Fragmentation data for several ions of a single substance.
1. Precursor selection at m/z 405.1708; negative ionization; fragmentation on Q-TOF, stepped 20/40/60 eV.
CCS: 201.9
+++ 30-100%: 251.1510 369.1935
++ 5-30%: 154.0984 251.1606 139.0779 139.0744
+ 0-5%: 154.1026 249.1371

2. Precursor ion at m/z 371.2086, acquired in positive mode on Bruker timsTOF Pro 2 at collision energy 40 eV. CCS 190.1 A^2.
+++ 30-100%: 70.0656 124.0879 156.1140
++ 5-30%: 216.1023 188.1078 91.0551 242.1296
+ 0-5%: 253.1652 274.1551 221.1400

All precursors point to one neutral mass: 370.2014 from 405.1708 as [M+Cl]-; 370.2013 from 371.2086 as [M+H]+.
{"formula": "C20H26N4O3", "fragments": "from the [M+H]+ precursor, 216.1023 C13H14NO2+, 188.1078 C12H14NO+, 156.1140 C7H14N3O+, 124.0879 C6H10N3+, 70.0656 C4H8N+", "smiles": "COCCc1cc(NC(=O)C2CCCN2C(=O)Cc2ccccc2)n(C)n1"}
